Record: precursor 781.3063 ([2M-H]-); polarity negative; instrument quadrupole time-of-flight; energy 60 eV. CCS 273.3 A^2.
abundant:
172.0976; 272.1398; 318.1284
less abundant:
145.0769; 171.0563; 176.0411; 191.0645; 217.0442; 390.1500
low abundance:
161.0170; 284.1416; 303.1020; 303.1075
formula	C19H25N3O4S
fragments	318.1284 C16H20N3O2S-; 172.0976 C8H14NO3-; 171.0563 C10H7N2O-
smiles	CSCc1nc2ccccc2n1CC(=O)N(CCC(=O)O)C1CCOCC1
